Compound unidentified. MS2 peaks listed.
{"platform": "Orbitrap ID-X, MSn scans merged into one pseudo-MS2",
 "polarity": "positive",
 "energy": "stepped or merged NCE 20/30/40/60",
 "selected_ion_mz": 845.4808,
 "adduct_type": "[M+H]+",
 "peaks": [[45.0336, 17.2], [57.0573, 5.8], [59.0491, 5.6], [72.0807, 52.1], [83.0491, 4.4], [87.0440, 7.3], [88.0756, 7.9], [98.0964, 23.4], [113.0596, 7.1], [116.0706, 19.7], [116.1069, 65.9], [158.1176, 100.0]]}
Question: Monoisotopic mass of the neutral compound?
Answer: 844.4746
Question: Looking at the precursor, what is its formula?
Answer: C43H66FN6O10+
Question: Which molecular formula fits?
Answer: C43H65FN6O10
Question: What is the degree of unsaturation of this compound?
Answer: 14
Question: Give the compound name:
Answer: Solithromycin
Question: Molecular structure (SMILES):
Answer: CCC1OC(=O)C(C)(F)C(=O)C(C)C(OC2OC(C)CC(N(C)C)C2O)C(C)(OC)CC(C)C(=O)C(C)C2N(CCCCn3cc(-c4cccc(N)c4)nn3)C(=O)OC12C
